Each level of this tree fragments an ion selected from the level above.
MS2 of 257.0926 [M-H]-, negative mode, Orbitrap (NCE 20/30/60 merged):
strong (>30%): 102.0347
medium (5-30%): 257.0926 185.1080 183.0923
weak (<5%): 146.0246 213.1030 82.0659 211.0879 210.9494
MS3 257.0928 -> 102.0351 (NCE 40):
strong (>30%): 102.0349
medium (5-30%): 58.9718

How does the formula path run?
C14H13N2O3- -(C7H9NO3)-> C7H4N-
- What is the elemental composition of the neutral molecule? C14H14N2O3
- Structure, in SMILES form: C1(C(=O)O)CCCCN1C(=O)c1ccc(C#N)cc1
